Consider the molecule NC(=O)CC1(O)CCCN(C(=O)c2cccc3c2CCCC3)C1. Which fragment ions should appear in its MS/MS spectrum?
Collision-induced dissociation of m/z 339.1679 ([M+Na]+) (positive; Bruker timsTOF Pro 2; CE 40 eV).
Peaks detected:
91.0546;999
135.0448;961
209.0962;355
89.0385;284
107.0489;237
166.0787;103
Collision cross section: 180.0
